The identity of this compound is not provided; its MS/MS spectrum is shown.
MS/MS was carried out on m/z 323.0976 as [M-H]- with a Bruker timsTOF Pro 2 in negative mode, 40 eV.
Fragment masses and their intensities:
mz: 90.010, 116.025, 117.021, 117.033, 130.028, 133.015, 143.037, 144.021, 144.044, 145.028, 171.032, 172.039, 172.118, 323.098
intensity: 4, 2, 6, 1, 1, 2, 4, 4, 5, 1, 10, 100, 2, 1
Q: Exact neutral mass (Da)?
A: 324.1045
Q: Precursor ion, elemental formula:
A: C17H15N4OS-
Q: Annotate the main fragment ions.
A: 172.039 C8H4N4O-; 171.032 C8H3N4O-; 144.021 C7H2N3O-
Q: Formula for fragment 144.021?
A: C7H2N3O-
Q: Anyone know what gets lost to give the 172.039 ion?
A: C9H11S
Q: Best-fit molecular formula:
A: C17H16N4OS
Q: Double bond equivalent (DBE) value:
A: 12
Q: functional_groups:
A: nitrile, thioether, benzene ring, pyrazole, pyrimidine
Q: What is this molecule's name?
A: 7-hydroxy-5-({[4-(propan-2-yl)phenyl]sulfanyl}methyl)pyrazolo[1,5-a]pyrimidine-3-carbonitrile
Q: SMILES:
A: CC(C)c1ccc(SCc2cc(O)n3ncc(C#N)c3n2)cc1
